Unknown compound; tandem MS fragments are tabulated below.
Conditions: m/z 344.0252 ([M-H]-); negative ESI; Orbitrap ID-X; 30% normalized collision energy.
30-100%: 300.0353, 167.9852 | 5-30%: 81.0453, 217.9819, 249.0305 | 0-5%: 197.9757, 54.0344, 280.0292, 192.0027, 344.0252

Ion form [M-H]-; neutral M computed as 344.0252 + 1.0073 = 345.0325.
My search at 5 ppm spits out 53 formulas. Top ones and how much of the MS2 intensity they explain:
C12H10F2N3O5P -0.4 ppm, 100%
C13H10ClF2N3O4 -0.9 ppm, 100%
C8H11Cl2F2N7O2 +1.6 ppm, 100%
C9H8F5N5O2S +1.7 ppm, 100%
C16H9ClFN3O3 +2.4 ppm, 100%
Fragments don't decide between C13H10ClF2N3O4 and C12H10F2N3O5P here. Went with C13H10ClF2N3O4 (-0.9 ppm, RDBE 9).
Subformula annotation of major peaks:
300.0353 C12H9ClF2N3O2-, loss of carbon dioxide (CO2)
197.9757 C8H2ClFNO2-, loss of C5H7FN2O2
167.9852 C7H3ClNO2-, loss of C6H6F2N2O2
81.0453 C4H5N2-, loss of C9H4ClF2NO4
Pretty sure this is Cn1ncc(C(=O)O)c1C(=O)Nc1ccc(OC(F)F)c(Cl)c1 - formula checks out as C13H10ClF2N3O4.
